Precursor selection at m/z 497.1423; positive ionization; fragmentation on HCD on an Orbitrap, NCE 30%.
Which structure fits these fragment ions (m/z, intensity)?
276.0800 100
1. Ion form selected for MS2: [M+H]+
2. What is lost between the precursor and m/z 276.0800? C10H11N3OS
3. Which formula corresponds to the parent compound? C23H24N6O3S2
4. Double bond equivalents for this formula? 15
5. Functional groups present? ketone; methoxy; thioether; benzene ring
6. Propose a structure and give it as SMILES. COc1ccc(-c2nnc(SCC(=O)CSc3nnc(-c4ccc(OC)cc4)n3C)n2C)cc1
